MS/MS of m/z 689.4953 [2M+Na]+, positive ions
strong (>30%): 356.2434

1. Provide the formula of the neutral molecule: C18H31N5O
2. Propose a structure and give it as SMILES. NCCn1cc(C(=O)NCC2(C3CCCCC3)CCCCC2)nn1
3. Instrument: Bruker timsTOF Pro 2
4. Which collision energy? stepped 20/40/60 eV
5. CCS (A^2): 284.3
